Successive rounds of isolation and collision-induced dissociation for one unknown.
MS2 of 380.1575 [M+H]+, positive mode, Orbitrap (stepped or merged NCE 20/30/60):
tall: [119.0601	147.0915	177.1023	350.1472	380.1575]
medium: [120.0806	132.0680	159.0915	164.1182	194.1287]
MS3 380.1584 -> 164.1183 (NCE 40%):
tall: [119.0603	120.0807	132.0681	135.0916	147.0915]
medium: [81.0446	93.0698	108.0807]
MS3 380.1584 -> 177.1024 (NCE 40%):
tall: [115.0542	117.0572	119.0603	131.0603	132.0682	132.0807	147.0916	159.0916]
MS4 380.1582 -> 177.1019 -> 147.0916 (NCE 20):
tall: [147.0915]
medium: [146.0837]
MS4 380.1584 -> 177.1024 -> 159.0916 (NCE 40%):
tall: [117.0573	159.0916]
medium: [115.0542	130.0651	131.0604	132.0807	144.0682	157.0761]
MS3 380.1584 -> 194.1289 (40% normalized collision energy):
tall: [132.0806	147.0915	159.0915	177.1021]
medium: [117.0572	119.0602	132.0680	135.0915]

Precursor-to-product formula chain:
C19H21F3N3O2+ -(C10H7F3O2)-> C9H14N3+
C19H21F3N3O2+ -(C9H8F3NO)-> C10H13N2O+ -(CH2O)-> C9H11N2+
C19H21F3N3O2+ -(C9H8F3NO)-> C10H13N2O+ -(H2O)-> C10H11N2+
C19H21F3N3O2+ -(C9H5F3O)-> C10H16N3O+
1. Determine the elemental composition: C19H20F3N3O2
2. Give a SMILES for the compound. O=C(Cc1ccc(C(F)(F)F)cc1)N1CCc2[nH]cnc2C12CCOCC2
